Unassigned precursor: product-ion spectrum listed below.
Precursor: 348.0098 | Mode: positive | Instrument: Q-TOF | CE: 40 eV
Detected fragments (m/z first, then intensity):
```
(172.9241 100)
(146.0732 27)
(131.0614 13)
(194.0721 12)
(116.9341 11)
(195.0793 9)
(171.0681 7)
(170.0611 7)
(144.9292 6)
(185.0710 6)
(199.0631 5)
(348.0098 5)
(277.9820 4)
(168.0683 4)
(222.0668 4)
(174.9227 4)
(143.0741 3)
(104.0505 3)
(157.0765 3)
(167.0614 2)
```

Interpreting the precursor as [M+H]+ gives M = 348.0098 - 1.0073, i.e. 347.0025 Da.
Elemental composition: C13H10BrN5O2, +2.1 ppm, RDBE 11.
Peak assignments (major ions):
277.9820 C12H9BrNO2+, loss of CH2N4
172.9241 C5H2BrO2+, loss of C8H9N5
170.0611 C11H8NO+, loss of C2H3BrN4O
144.9292 C4H2BrO+, loss of C9H9N5O
116.9341 C3H2Br+, loss of C10H9N5O2
104.0505 C7H6N+, loss of C6H5BrN4O2
Candidate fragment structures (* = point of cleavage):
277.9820 *c1ccc(C)c(NC(=O)c2ccc(Br)o2)c1
172.9241 *C(=O)c1ccc(Br)o1
144.9292 *c1ccc(Br)o1
104.0505 *Nc1cc(*)ccc1C
This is 5-bromo-N-[2-methyl-5-(1H-1,2,3,4-tetrazol-1-yl)phenyl]furan-2-carboxamide (C13H10BrN5O2): Cc1ccc(-n2cnnn2)cc1NC(=O)c1ccc(Br)o1
